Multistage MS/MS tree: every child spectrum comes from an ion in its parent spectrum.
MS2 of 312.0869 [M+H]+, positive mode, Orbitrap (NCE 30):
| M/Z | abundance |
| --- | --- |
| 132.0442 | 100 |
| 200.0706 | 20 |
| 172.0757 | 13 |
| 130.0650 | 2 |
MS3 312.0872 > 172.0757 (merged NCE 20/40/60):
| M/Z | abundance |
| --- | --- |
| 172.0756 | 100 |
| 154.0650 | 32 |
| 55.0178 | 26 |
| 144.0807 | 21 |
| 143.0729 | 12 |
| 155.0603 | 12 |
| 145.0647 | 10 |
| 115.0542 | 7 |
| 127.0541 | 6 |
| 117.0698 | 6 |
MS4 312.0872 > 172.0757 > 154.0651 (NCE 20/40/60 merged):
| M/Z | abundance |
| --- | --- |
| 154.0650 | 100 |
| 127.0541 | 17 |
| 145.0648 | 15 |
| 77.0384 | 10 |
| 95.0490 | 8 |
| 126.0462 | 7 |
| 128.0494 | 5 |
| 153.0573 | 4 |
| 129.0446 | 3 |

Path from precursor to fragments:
C17H14NO5+ -(C6H4O4)-> C11H10NO+ -(H2O)-> C11H8N+
Question: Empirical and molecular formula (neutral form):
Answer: C17H13NO5
Question: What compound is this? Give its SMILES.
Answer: O=C(Nc1ccccc1COC(=O)c1ccco1)c1ccco1
